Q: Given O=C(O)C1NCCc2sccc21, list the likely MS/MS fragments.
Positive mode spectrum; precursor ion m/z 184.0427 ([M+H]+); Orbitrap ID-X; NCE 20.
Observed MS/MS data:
{"mz": 111.0263, "int": 34} C6H7S+
{"mz": 123.0263, "int": 33} C7H7S+
{"mz": 137.0057, "int": 133} C7H5OS+
{"mz": 138.0373, "int": 999} C7H8NS+
{"mz": 155.0161, "int": 584} C7H7O2S+
{"mz": 184.0428, "int": 585} C8H10NO2S+
